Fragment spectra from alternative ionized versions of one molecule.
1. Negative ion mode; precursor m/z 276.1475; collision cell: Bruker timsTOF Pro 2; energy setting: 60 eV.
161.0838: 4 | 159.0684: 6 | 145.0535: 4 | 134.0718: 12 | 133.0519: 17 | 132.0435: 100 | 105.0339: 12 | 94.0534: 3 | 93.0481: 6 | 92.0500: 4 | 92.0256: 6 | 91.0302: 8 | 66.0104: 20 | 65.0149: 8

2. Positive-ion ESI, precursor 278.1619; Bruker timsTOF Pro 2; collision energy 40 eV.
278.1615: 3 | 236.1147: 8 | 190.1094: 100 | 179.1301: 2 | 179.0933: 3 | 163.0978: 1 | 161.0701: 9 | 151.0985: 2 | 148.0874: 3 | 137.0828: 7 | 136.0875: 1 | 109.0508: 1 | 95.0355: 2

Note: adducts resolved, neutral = 277.1548 from 276.1475 as [M-H]-, 277.1546 from 278.1619 as [M+H]+.
formula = C13H19N5O2
fragments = from the [M-H]- precursor, 161.0838 C8H9N4-; 159.0684 C8H7N4-; 145.0535 C7H5N4-; 133.0519 C6H5N4-
smiles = n1cnn2c(N(CCC)CC(=O)O)cc(CCC)nc12
